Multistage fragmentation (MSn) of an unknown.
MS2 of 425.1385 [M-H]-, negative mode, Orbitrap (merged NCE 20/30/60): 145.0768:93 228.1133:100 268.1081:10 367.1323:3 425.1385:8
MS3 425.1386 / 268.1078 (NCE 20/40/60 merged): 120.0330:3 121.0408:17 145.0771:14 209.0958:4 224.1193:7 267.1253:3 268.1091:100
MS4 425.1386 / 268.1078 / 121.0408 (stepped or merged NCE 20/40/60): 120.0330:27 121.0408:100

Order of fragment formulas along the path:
C22H22ClN4O3-, minus C7H8ClNO gives C15H14N3O2-, minus C9H9NO gives C6H5N2O-
FORMULA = C22H23ClN4O3
SMILES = c1(C)cc(=O)n(CC(=O)Nc2ccc(OC)c(Cl)c2)c(Nc2cc(C)cc(C)c2)n1
